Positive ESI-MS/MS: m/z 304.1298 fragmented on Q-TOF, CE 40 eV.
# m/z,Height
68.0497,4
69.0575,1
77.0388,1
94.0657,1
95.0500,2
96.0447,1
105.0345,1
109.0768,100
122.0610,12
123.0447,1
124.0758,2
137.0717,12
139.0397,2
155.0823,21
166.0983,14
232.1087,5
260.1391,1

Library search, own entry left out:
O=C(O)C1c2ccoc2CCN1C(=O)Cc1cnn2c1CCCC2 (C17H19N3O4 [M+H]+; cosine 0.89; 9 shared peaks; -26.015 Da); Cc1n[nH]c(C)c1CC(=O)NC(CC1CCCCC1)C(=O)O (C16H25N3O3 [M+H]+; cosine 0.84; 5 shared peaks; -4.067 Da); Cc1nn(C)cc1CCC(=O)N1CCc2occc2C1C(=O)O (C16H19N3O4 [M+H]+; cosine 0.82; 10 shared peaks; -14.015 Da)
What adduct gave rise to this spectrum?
[M+H]+
What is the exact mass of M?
303.1219
Elemental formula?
C15H17N3O4
Neutral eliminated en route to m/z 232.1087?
C3H4O2
What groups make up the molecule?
carboxylic acid, amide, furan, pyrazole
Give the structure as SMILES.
Cc1nn(C)cc1CC(=O)N1CCc2occc2C1C(=O)O
